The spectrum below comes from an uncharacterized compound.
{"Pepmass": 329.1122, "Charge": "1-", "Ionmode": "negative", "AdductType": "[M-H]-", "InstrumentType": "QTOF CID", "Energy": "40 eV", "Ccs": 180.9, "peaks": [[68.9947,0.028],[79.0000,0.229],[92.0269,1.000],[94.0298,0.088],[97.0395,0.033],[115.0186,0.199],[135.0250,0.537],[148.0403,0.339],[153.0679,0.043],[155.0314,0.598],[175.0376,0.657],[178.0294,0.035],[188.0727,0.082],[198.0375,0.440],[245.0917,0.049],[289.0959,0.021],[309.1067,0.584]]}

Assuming [M-H]-, what neutral mass results? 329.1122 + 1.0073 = 330.1195 Da.
formula_candidates=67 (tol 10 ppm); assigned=C15H17F3N2O3; error=+1.1 ppm; rdbe=7
Formulas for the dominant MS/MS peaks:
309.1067 C15H15F2N2O3-, loss of hydrogen fluoride (FH)
198.0375 C9H6F2NO2-, loss of C6H10FNO
175.0376 C8H6F3O-, loss of C7H10N2O2
155.0314 C8H5F2O-, loss of C7H11FN2O2
148.0403 C8H6NO2-, loss of C7H10F3NO
135.0250 C8H4FO-, loss of C7H12F2N2O2
92.0269 C6H4O-, loss of C9H12F3N2O2
Explained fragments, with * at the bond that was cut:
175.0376 *c1cccc(OCC(F)(F)F)c1
92.0269 *Oc1cccc(*)c1
The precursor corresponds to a C15H17F3N2O3 species with structure N(CC1CCCC(=O)N1)C(=O)c1cccc(OCC(F)(F)F)c1.
